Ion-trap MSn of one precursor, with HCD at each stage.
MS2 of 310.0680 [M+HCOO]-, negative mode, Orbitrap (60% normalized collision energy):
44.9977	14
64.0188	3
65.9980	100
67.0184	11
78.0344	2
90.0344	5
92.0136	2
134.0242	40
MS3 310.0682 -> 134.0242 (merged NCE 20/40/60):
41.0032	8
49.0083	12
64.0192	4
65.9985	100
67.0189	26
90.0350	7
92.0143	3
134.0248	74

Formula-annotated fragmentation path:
C12H12N3O7- -(C5H8N2O5)-> C7H4NO2-
{"formula": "C11H11N3O5", "smiles": "NC(=O)C(O)CNC(=O)c1cc(-c2ccco2)on1"}
